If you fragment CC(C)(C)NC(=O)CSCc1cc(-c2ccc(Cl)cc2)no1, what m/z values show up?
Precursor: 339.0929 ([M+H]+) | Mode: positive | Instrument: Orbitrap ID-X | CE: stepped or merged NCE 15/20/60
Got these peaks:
58.9950 8 C2H3S+
129.0102 4
130.0652 9 C9H8N+
137.0153 4
138.0105 8
139.0059 4
164.0261 39 C9H7ClN+
175.0450 11 C10H9NS+
177.0342 4
192.0211 6 C10H7ClNO+
193.0290 24
195.9983 13 C9H7ClNS+
223.9932 6 C10H7ClNOS+
238.0088 19 C11H9ClNOS+
266.0035 62 C12H9ClNO2S+
283.0303 100 C12H12ClN2O2S+
